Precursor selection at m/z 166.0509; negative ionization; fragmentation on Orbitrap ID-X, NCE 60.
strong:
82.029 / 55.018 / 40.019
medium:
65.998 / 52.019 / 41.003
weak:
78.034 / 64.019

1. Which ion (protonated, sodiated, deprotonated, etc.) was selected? [M-H]-
2. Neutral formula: C8H9NO3
3. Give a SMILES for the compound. Cc1onc(C2CC2)c1C(=O)O
